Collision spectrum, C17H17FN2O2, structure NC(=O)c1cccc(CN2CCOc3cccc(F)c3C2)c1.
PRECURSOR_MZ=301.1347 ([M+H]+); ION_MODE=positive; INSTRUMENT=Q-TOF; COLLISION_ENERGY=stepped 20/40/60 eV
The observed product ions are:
| m/z | rel. int. | ion |
|---|---|---|
| 77.040 | 8 |  |
| 79.054 | 9 | C6H7+ |
| 105.065 | 3 |  |
| 106.066 | 25 |  |
| 116.051 | 3 |  |
| 117.059 | 2 |  |
| 132.082 | 2 |  |
| 134.061 | 100 |  |
| 147.056 | 2 |  |
| 166.067 | 7 | C9H9FNO+ |
| 175.088 | 3 |  |
| 177.103 | 10 |  |
| 284.109 | 11 | C17H15FNO2+ |
| 301.135 | 87 | C17H18FN2O2+ |
